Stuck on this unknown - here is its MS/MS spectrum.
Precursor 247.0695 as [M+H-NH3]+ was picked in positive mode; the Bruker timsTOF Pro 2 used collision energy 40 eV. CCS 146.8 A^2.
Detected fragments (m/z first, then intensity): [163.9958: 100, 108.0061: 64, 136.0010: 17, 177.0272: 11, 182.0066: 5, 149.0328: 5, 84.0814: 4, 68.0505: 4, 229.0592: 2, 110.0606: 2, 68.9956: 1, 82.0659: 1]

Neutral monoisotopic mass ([M+H-NH3]+): 247.0695 + 16.0193 = 263.0888 Da
Formula: C10H12F3N3O2, +2.3 ppm, RDBE 5 (one of 16 candidates at 10 ppm).
Fragment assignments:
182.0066 C8H2F2NO2+, loss of C2H8FN
177.0272 C6H4F3N2O+, loss of C4H6O
163.9958 C5HF3NO2+, loss of C5H9N
149.0328 C5H4F3N2+, loss of C5H6O2
136.0010 C4HF3NO+, loss of C6H9NO
108.0061 C3HF3N+, loss of C7H9NO2
84.0814 C5H10N+, loss of C5F3NO2
68.0505 C4H6N+, loss of C6H4F3NO2
Assign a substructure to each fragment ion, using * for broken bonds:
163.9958 *C(=O)c1coc(C(F)(F)F)n1
136.0010 *c1coc(C(F)(F)F)n1
84.0814 *C1CC(N(*)C)C1
68.0505 *C1CC(N)C1
The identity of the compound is CN(C(=O)c1coc(C(F)(F)F)n1)C1CC(N)C1, formula C10H12F3N3O2.
